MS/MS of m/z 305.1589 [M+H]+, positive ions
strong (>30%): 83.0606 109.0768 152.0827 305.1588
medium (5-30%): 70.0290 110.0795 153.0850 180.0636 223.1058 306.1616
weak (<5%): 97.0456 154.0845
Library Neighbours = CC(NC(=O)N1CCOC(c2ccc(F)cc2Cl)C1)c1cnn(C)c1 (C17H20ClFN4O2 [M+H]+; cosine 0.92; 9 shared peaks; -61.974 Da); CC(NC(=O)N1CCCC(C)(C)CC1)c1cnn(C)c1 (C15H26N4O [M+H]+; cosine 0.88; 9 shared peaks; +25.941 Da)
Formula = C13H19F3N4O
Fragments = 223.1058 C9H14F3N2O+, 180.0636 C7H9F3NO+, 152.0827 C7H10N3O+, 83.0606 C4H7N2+, 70.0290 C3H4NO+
Rdbe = 5
Smiles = CC(NC(=O)N1CCC(C(F)(F)F)CC1)c1cnn(C)c1
Instrument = Bruker timsTOF Pro 2
Collision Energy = 20/40/60 eV combined
Ccs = 173.3
